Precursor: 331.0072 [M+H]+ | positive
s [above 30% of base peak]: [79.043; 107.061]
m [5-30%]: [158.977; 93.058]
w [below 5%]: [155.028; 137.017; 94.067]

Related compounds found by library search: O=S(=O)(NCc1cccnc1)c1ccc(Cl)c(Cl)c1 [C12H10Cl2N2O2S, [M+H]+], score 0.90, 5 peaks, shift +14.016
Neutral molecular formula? C13H12Cl2N2O2S
Unsaturation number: 8
Does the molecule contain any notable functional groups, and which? sulfonamide; benzene ring; pyridine; aryl chloride
Annotation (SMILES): O=S(=O)(Cc1ccc(Cl)c(Cl)c1)NCc1cccnc1
MS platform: Bruker timsTOF Pro 2
Which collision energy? 60 eV
CCS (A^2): 163.0
